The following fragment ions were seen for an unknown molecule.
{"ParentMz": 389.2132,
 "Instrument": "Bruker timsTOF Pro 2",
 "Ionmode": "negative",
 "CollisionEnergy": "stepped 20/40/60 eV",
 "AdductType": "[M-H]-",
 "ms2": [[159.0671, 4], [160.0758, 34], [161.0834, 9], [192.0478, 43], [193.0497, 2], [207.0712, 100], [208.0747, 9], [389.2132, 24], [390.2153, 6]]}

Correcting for [M-H]-, the parent compound comes out at 389.2132 + 1.0073 = 390.2205 Da.
Q: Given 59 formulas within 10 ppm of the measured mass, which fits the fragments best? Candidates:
C19H30N6OS +0.8 ppm, 96%
C16H31FN6O2S -2.2 ppm, 97%
C16H28F2N6O3 +3.5 ppm, 95%
C20H31N4O2P +5.2 ppm, 96%
C19H27FN6O2 +6.5 ppm, 97%
Tie-break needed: C19H30N6OS = C19H27FN6O2 on fragment coverage. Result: C19H30N6OS (+0.8 ppm, RDBE 8).
How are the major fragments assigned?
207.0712 C9H11N4S-, loss of C10H18N2O
161.0834 C8H9N4-, loss of C11H20N2OS
159.0671 C8H7N4-, loss of C11H22N2OS
Identified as CSc1nc2nc(C)c(CC(=O)NCCCN3CCCCC3C)c(C)n2n1 (molecular formula C19H30N6OS).
